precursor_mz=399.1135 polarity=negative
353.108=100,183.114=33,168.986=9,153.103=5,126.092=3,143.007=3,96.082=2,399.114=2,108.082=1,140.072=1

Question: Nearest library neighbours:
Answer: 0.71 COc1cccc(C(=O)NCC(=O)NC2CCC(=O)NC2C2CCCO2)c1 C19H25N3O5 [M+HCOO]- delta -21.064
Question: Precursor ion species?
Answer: [M+HCOO]-
Question: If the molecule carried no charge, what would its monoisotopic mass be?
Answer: 354.1146
Question: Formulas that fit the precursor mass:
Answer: C17H20ClFN2O3 (+1.8 ppm), C15H16F6N2O (-3.9 ppm), C12H20F2N4O4S (-5.7 ppm), C11H23N4O5PS (+7.4 ppm), C10H19FN6O5S (+8.8 ppm); 95 CHNOPSFCl formulas within 10 ppm
Question: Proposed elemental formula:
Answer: C17H20ClFN2O3
Question: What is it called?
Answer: (3aR,7aR)-2-[2-(2-chloro-4-fluorophenyl)acetyl]-N-methyl-octahydropyrano[3,4-c]pyrrole-7a-carboxamide
Question: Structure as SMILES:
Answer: CNC(=O)C12CCOCC1CN(C(=O)Cc1ccc(F)cc1Cl)C2
Question: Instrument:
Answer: Bruker timsTOF Pro 2
Question: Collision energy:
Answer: stepped 20/40/60 eV
Question: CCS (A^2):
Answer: 188.8
